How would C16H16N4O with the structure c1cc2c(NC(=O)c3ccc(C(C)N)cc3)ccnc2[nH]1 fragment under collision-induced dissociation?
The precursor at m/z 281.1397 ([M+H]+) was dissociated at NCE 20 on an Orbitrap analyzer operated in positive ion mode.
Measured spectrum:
>30%:
264.1133
5-30%:
135.0553 / 281.1399
<5%:
131.0497 / 148.0758
